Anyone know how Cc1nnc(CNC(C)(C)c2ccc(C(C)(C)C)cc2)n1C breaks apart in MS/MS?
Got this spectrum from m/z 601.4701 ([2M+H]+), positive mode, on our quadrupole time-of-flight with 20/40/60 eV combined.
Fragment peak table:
- S, above 30% of base peak: 127.0986 [C5H11N4+] 301.2394 [C18H29N4+]
- M, 5-30%: 98.0713 [C4H8N3+] 110.0712 [C5H8N3+] 175.1489 [C13H19+]
